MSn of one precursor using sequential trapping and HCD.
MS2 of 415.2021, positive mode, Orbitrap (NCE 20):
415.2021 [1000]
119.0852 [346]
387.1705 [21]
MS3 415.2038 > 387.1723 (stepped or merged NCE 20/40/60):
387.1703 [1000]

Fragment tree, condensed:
C26H27N2O3+ -(C2H4)-> C24H23N2O3+
{"adduct": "[M]+", "formula": "C26H27N2O3+", "smiles": "CCOC(=O)c1ccccc1-c1c2ccc(=[N+](C)C)cc-2oc2cc(N(C)C)ccc12", "name": "tetramethylrhodamine ethyl ester(1+)"}
